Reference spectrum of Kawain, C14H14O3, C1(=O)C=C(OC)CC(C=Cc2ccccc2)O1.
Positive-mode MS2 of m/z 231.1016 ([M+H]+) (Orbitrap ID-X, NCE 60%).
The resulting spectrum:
91.0540 (34) C7H7+
115.0540 (89) C9H7+
128.0618 (53) C10H8+
129.0697 (24) C10H9+
152.0619 (100) C12H8+
153.0697 (52) C12H9+
169.0649 (20) C12H9O+
